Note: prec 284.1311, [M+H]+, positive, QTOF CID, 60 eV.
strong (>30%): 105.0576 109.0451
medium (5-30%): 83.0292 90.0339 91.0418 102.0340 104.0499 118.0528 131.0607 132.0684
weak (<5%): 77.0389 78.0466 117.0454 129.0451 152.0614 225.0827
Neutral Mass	283.1233
Precursor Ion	C15H15FN5+
Fragments	109.0451 C7H6F+; 104.0499 C7H6N+; 102.0340 C7H4N+; 90.0339 C6H4N+; 77.0389 C6H5+
Diagnostic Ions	109.0451 = fluorobenzyl, 77.0389 = phenyl
Formula	C15H14FN5
Rdbe	11
Groups	aniline nitrogen; benzene ring; aryl fluoride
Smiles	Fc1ccccc1CNc1cccc(-c2nnnn2C)c1
